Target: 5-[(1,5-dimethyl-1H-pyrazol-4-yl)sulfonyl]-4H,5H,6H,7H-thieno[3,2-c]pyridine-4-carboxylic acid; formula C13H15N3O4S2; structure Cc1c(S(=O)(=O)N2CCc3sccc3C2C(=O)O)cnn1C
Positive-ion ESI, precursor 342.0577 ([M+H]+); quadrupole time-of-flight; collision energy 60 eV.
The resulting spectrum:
LARGE: 95.0611,96.0688. MEDIUM: 109.0111,111.0270,138.0381,159.0229. SMALL: 68.0505,81.0461,111.0558,136.0224,161.0396,188.0496.
CCS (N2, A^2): 175.4
